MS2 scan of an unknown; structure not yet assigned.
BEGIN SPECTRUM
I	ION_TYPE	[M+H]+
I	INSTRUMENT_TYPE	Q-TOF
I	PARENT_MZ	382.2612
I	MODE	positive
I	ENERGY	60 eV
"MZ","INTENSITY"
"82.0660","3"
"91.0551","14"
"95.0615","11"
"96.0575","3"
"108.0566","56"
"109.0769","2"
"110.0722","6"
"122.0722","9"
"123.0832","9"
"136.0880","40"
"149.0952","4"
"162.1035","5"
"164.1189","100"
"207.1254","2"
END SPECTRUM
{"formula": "C22H31N5O", "smiles": "Cn1cc(N2CCCC(NC(=O)NCC3(Cc4ccccc4)CCC3)C2)cn1"}
